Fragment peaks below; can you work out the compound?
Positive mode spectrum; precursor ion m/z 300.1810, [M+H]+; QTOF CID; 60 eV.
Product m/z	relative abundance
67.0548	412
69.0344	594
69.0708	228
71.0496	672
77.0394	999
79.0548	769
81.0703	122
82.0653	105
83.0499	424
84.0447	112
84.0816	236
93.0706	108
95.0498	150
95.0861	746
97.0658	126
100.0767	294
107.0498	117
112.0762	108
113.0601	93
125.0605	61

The [M+H]+ assignment implies a neutral mass of 300.1810 - 1.0073 = 299.1737 Da.
17 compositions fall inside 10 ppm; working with C15H25NO5 (+1.5 ppm; RDBE 4).
Fragments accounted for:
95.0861 C7H11+, loss of C8H15NO5
83.0499 C5H7O+, loss of C10H19NO4
79.0548 C6H7+, loss of C9H19NO5
77.0394 C6H5+, loss of C9H21NO5
71.0496 C4H7O+, loss of C11H19NO4
69.0344 C4H5O+, loss of C11H21NO4
67.0548 C5H7+, loss of C10H19NO5
Candidate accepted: CC(C)C1OCCC1C(=O)NC1(CC(=O)O)CCOCC1, C15H25NO5.
